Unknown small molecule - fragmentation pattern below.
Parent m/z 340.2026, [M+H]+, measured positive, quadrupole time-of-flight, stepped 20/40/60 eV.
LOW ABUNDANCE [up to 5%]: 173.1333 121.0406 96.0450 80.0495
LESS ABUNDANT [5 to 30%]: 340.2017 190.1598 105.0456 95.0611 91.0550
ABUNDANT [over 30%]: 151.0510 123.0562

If [M+H]+ is correct, the neutral compound is 340.2026 - 1.0073 = 339.1953 Da.
Mass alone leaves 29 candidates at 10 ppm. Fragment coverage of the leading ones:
C17H26FN3O3 -1.5 ppm, 100%
C20H25N3O2 +1.9 ppm, 100%
C15H26ClN7 +4.4 ppm, 99%
C17H29N3O2S -8.0 ppm, 100%
Parsimony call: C20H25N3O2 (+1.9 ppm, RDBE 10) beats C17H26FN3O3, which covers the fragments equally but needs more heteroatom kinds.
Taking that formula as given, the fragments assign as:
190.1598 C13H20N+, loss of C7H6N2O2
151.0510 C7H7N2O2+, loss of C13H19N
123.0562 C6H7N2O+, loss of C14H19NO
105.0456 C6H5N2+, loss of C14H21NO2
95.0611 C5H7N2+, loss of C15H19NO2
91.0550 C7H7+, loss of C13H19N3O2; benzyl/tropylium
Q: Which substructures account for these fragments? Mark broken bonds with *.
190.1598 *NCC1(Cc2ccccc2)CCCC1
151.0510 *C(=O)Cn1nc(C)ccc1=O
123.0562 *Cn1nc(C)ccc1=O
91.0550 *Cc1ccccc1
It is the C20H25N3O2 compound drawn as Cc1ccc(=O)n(CC(=O)NCC2(Cc3ccccc3)CCCC2)n1.
